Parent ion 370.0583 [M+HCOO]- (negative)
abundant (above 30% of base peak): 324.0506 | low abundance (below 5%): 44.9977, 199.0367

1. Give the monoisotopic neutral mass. 325.0594
2. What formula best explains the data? C15H11ClF3N3
3. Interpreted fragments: 324.0506 C15H10ClF3N3-
4. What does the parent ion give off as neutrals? CH2O2 (formic acid from the adduct) to 324.0506
5. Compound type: Organoheterocyclic compounds > Benzimidazoles
6. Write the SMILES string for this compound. Nc1nc2cc(C(F)(F)F)ccc2n1Cc1ccc(Cl)cc1
7. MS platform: Orbitrap ID-X
8. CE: 20% (normalized)
